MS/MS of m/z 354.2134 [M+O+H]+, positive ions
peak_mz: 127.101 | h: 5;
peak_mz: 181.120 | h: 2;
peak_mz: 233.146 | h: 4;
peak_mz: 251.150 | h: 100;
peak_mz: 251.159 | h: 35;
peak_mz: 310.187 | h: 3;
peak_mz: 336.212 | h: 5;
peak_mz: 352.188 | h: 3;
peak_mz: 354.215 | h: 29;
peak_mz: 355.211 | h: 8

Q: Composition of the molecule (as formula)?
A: C16H27N5O3
Q: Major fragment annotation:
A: 310.187 C14H24N5O3+; 251.150 C12H19N4O2+; 127.101 C7H13NO+
Q: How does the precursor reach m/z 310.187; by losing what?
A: C2H4O
Q: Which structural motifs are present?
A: amide; tertiary amine; morpholine; pyrazole
Q: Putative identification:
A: N-(1-ethyl-3,5-dimethyl-1H-pyrazol-4-yl)-N'-[3-(morpholin-4-yl)propyl]ethanediamide
Q: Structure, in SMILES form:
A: N(CCCN1CCOCC1)C(=O)C(=O)Nc1c(C)nn(CC)c1C
Q: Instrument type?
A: Bruker timsTOF Pro 2
Q: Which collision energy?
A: 20 eV
Q: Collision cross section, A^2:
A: 194.7
